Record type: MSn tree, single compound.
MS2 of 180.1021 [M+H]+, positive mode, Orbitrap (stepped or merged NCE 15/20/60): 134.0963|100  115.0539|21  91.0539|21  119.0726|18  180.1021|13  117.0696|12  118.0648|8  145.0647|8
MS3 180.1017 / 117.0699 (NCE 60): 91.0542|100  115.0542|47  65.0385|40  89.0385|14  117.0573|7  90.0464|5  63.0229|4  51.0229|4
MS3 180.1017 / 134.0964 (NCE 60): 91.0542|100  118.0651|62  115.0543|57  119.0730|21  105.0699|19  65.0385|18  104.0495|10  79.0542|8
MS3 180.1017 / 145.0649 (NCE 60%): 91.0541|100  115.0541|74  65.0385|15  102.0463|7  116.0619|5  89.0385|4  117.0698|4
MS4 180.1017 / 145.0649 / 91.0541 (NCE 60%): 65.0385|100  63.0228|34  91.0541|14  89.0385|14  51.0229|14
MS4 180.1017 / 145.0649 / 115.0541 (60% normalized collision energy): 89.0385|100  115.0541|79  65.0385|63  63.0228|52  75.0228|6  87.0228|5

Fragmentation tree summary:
C10H14NO2+, minus CH5NO2 gives C9H9+
C10H14NO2+, minus CH2O2 gives C9H12N+
C10H14NO2+, minus H5NO gives C10H9O+, minus C3H2O gives C7H7+
C10H14NO2+, minus H5NO gives C10H9O+, minus CH2O gives C9H7+
From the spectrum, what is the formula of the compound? C10H13NO2
Identify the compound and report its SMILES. Cc1cccc(CC(N)C(=O)O)c1
Chemical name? 3-Methyl-L-phenylalanine
